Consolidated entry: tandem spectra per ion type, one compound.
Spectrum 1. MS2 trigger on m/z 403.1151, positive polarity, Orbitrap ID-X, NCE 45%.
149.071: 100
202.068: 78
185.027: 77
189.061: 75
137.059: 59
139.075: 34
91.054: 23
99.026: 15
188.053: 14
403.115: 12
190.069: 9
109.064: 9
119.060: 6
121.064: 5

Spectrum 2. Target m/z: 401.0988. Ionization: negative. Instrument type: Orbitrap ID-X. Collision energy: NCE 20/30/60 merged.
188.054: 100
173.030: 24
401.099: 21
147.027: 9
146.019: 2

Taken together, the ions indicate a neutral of 402.1078 from 403.1151 as [M+H]+; 402.1061 from 401.0988 as [M-H]-.
Which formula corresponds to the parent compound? C20H22N2O3S2. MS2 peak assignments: from the [M-H]- precursor, 188.054 C11H10NS-. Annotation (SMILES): COc1ccc(S(=O)(=O)NCCc2sc(-c3ccccc3)nc2C)cc1C.
